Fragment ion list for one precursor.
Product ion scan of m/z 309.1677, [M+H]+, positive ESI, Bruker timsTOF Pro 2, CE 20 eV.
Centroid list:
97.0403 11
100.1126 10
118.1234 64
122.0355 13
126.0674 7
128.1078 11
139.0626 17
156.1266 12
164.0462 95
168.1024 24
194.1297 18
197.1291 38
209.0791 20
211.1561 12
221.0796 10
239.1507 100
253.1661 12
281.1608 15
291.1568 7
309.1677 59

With [M+H]+ as the ion type, we get M = 309.1677 - 1.0073 = 308.1604.
Q: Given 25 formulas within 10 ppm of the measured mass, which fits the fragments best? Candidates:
C10H21FN6O4 -1.3 ppm, 70%
C13H20N6O3 +2.4 ppm, 100%
C8H21ClN10O +5.2 ppm, 92%
Top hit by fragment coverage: C13H20N6O3 [+2.4 ppm, RDBE 7]
Given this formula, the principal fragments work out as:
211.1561 C10H19N4O+, loss of C3H2N2O2
209.0791 C7H9N6O2+, loss of C6H12O
194.1297 C10H16N3O+, loss of C3H5N3O2
139.0626 C5H7N4O+, loss of C8H14N2O2
118.1234 C6H16NO+, loss of C7H5N5O2
These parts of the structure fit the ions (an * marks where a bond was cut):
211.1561 *CC(NC(=O)c1cn(C*)nn1)C(C)(C)C
209.0791 *NC(=O)c1cn(Cc2noc(C)n2)nn1
118.1234 *NC(CO)C(C)(C)C
Confirmed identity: N-(1-hydroxy-3,3-dimethylbutan-2-yl)-1-[(5-methyl-1,2,4-oxadiazol-3-yl)methyl]-1H-1,2,3-triazole-4-carboxamide, C13H20N6O3, Cc1nc(Cn2cc(C(=O)NC(CO)C(C)(C)C)nn2)no1
